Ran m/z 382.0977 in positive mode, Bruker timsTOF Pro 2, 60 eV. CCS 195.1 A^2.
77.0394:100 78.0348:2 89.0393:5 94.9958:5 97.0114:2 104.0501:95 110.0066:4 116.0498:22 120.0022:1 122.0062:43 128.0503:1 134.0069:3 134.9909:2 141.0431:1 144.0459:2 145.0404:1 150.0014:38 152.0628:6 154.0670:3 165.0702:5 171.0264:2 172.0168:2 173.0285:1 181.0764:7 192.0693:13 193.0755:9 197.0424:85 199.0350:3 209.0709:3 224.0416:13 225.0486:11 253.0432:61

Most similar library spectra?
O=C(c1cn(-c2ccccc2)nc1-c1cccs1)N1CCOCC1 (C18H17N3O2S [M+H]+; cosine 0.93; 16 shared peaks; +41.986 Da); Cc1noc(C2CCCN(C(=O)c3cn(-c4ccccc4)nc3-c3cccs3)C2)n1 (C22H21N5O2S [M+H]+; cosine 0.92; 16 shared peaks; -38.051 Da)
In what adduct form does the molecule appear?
[M+H]+
Formula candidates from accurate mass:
C18H15N5O3S (+2.3 ppm), C10H20FNO13 (-3.8 ppm), C10H26Cl2N5O2PS (-4.6 ppm); 151 CHNOPSFCl formulas within 10 ppm
Elemental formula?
C18H15N5O3S
Which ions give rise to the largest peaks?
253.0432 C14H9N2OS+, 225.0486 C13H9N2S+, 77.0394 C6H5+
Which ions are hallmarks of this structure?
77.0394 = phenyl
Structure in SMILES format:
O=C(NCCc1nc(=O)o[nH]1)c1cn(-c2ccccc2)nc1-c1cccs1
